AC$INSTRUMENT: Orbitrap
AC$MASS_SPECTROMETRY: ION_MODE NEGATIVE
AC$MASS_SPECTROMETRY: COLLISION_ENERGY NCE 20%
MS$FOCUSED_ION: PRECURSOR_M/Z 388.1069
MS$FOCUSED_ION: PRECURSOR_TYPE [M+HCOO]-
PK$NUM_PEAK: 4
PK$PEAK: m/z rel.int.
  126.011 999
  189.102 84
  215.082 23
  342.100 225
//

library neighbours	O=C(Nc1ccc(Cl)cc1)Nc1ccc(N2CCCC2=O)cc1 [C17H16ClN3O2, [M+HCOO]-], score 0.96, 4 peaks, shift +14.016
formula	C18H18ClN3O2
neutral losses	CH2O2 (formic acid from the adduct) to 342.100
smiles	O=C(Nc1cccc(N2CCCCC2=O)c1)Nc1ccccc1Cl
